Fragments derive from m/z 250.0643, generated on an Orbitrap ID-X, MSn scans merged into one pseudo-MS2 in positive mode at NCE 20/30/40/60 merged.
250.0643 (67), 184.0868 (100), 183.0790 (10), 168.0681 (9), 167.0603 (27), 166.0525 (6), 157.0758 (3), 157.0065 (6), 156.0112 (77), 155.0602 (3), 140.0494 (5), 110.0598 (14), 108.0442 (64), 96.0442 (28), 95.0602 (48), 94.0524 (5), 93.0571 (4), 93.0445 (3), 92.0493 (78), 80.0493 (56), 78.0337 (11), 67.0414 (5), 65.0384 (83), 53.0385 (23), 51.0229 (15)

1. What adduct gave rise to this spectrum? [M+H]+
2. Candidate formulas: C11H11N3O2S (-0.7 ppm), C9H5F2N7 (-1.7 ppm), C8H9F2N3O4 (+3.7 ppm), C7H14ClF2NO4 (-3.7 ppm); 15 CHNOPSFCl formulas within 5 ppm
3. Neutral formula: C11H11N3O2S
4. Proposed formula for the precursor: C11H12N3O2S+
5. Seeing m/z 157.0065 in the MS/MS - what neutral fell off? C6H7N
6. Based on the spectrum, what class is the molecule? Benzenesulfonamides
7. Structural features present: aniline nitrogen, sulfonamide, benzene ring, pyridine
8. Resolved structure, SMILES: Nc1ccc(S(=O)(=O)Nc2ccccn2)cc1
9. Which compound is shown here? sulfapyridine
